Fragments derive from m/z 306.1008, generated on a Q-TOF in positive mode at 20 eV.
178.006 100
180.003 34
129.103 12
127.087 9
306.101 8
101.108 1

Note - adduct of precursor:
[M+H]+
Give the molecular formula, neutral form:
C15H16ClN3O2
Molecular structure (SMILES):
C1CCN(C)C(=O)CN1C(=O)c1cc2cc(Cl)ccc2[nH]1
